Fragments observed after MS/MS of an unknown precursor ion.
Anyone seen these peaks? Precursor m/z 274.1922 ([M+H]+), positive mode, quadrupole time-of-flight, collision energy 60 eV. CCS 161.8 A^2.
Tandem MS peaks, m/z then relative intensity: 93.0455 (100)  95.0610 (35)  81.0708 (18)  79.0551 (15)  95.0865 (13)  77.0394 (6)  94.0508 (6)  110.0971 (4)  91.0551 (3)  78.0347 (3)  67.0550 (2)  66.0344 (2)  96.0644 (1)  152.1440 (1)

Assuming [M+H]+, subtracting the adduct gives 274.1922 - 1.0073 = 273.1849 Da for the neutral.
Mass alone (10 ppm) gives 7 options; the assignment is C16H23N3O, error +3.0 ppm, RDBE 7.
Fragment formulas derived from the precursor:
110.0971 C7H12N+, loss of C9H12N2O
95.0865 C7H11+, loss of C9H13N3O
95.0610 C5H7N2+, loss of C11H17NO
93.0455 C5H5N2+, loss of C11H19NO
81.0708 C6H9+, loss of C10H15N3O
79.0551 C6H7+, loss of C10H17N3O
77.0394 C6H5+, loss of C10H19N3O
Which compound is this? 4-methyl-1-(2-methylpyrimidine-4-carbonyl)-decahydroquinoline, C16H23N3O, SMILES Cc1nccc(C(=O)N2CCC(C)C3CCCCC32)n1.
Because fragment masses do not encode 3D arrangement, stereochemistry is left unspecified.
